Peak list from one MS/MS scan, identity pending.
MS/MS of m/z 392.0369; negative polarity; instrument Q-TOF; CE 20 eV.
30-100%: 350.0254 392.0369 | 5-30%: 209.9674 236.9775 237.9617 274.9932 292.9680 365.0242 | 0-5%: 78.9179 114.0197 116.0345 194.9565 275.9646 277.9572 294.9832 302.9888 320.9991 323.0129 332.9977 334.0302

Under [M-H]-, neutral M equals 392.0369 + 1.0073 = 393.0442 Da.
The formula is C15H16BrN5O3 (+1.3 ppm, RDBE 10).
Fragment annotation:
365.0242 C14H14BrN4O3-, loss of hydrogen cyanide (CHN)
350.0254 C13H13BrN5O2-, loss of ketene (C2H2O)
292.9680 C10H6BrN4O2-, loss of C5H9NO
274.9932 C11H8BrN4-, loss of C4H7NO3
236.9775 C8H6BrN4-, loss of C7H9NO3
It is 2-[(1-acetylazetidin-3-yl)oxy]-N-[5-bromo-2-(1H-1,2,4-triazol-1-yl)phenyl]acetamide, C15H16BrN5O3; SMILES string CC(=O)N1CC(OCC(=O)Nc2cc(Br)ccc2-n2cncn2)C1.
